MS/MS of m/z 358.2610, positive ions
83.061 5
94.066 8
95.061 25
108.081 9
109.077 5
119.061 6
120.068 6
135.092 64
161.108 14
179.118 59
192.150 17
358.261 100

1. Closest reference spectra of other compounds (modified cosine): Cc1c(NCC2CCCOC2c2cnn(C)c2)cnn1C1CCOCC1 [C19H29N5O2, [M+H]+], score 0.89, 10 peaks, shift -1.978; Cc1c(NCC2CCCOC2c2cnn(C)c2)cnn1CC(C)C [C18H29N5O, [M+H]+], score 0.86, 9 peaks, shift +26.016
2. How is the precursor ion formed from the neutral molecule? [M+H]+
3. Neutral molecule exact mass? 357.2529
4. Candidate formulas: C20H31N5O (+2.4 ppm), C14H33F2N5O3 (-4.0 ppm), C15H31F4N5 (+6.1 ppm), C19H35NO5 (+6.2 ppm); 11 CHNOPSFCl formulas within 10 ppm
5. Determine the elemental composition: C20H31N5O
6. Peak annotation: 192.150 C11H18N3+, 179.118 C10H15N2O+, 161.108 C10H13N2+, 135.092 C8H11N2+, 120.068 C7H8N2+, 119.061 C7H7N2+, 95.061 C5H7N2+, 94.066 C6H8N+
7. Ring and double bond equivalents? 8
8. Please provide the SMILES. Cn1cc(C2OCCCC2CNc2cn(C)nc2C2CCCCC2)cn1
9. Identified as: 3-cyclohexyl-1-methyl-N-{[(2R,3S)-2-(1-methyl-1H-pyrazol-4-yl)oxan-3-yl]methyl}-1H-pyrazol-4-amine
10. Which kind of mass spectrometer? Bruker timsTOF Pro 2
11. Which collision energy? stepped 20/40/60 eV
12. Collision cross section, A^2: 198.5
